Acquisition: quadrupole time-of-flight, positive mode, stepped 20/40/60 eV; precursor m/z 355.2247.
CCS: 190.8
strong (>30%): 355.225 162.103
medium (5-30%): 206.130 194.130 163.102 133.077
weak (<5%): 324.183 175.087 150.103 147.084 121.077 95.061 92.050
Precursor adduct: [M+H]+
Give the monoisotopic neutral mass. 354.2168
Candidate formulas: C19H26N6O (+1.7 ppm), C15H34N2O5S (-4.0 ppm), C20H31FO4 (-9.1 ppm); 35 CHNOPSFCl formulas within 10 ppm
Which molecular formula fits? C19H26N6O
Fragment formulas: 206.130 C11H16N3O+, 162.103 C9H12N3+, 133.077 C8H9N2+
Structure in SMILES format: Cc1cc(NCC2CCC(=O)N(C)C2c2cnn(C)c2)nc(C2CC2)n1
